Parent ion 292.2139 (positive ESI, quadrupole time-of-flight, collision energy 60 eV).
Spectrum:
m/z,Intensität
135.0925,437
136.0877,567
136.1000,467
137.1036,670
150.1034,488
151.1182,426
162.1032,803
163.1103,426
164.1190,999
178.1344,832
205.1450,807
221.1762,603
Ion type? [M+H]+. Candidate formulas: C12H26FN5O2 (-1.5 ppm), C15H25N5O (+2.4 ppm), C13H30N3O2P (-3.2 ppm), C14H29NO5 (+7.0 ppm), C12H29N5OS (-9.1 ppm); 7 CHNOPSFCl formulas within 10 ppm. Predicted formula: C15H25N5O. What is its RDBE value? 6. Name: N-ethyl-4-[6-methyl-2-(propan-2-yl)pyrimidin-4-yl]piperazine-1-carboxamide. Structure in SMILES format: CCNC(=O)N1CCN(c2cc(C)nc(C(C)C)n2)CC1.
